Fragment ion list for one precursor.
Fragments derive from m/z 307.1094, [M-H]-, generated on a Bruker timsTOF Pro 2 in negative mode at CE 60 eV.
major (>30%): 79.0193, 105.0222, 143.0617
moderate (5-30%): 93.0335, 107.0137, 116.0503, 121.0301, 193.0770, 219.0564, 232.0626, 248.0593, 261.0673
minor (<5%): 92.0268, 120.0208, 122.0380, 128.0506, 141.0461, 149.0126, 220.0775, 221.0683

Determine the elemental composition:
C18H16N2O3
Common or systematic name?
3,4-dimethoxy-N-(quinolin-3-yl)benzamide
SMILES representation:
c1c(NC(=O)c2ccc(OC)c(OC)c2)cnc2ccccc12
